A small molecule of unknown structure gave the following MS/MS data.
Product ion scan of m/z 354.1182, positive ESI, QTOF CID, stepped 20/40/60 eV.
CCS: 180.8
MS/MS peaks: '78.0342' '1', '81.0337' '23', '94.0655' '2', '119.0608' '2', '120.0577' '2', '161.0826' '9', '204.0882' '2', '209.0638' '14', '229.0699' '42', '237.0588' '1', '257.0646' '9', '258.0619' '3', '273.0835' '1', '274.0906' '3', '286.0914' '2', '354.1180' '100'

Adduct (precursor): [M+H]+. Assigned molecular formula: C15H14F3N5O2. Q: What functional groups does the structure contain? amide, furan, pyrimidine, trifluoromethyl. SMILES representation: Cc1nc2nc(C(F)(F)F)nn2c(C)c1CC(=O)NCc1ccco1. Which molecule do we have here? 2-[5,7-dimethyl-2-(trifluoromethyl)-[1,2,4]triazolo[1,5-a]pyrimidin-6-yl]-N-[(furan-2-yl)methyl]acetamide.
